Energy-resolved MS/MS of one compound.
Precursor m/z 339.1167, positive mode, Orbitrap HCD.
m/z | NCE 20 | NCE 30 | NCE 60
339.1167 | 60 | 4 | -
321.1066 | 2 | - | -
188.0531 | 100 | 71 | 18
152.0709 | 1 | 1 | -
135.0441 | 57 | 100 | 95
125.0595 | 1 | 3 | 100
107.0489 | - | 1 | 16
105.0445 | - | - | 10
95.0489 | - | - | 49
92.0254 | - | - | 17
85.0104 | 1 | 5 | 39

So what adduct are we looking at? [M+H]+. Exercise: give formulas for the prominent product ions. 188.0531 C11H10NS+, 135.0441 C8H7O2+, 107.0489 C7H7O+, 95.0489 C6H7O+, 92.0254 C6H4O+. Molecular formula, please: C19H18N2O2S. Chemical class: Benzene and substituted derivatives. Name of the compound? 3-methoxy-N-[2-(2-phenyl-1,3-thiazol-4-yl)ethyl]benzamide. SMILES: COc1cccc(C(=O)NCCc2csc(-c3ccccc3)n2)c1.
